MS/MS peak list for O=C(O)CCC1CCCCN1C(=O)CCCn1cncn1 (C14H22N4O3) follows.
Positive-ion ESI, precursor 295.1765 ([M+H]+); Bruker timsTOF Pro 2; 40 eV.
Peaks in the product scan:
# m/e | INTENSITY | label
81.0700 | 0.19 | C6H9+
85.0285 | 0.03 | C4H5O2+
86.0604 | 0.16 | C4H8NO+
95.0859 | 0.21 | C7H11+
97.0651 | 0.05 | C6H9O+
98.0604 | 0.07 | C5H8NO+
123.0809 | 0.18 | C8H11O+
138.0913 | 0.05 | C8H12NO+
140.1073 | 0.05 | C8H14NO+
141.0912 | 0.08 | C8H13O2+
208.1337 | 0.06 | C12H18NO2+
226.1443 | 1.00 | C12H20NO3+
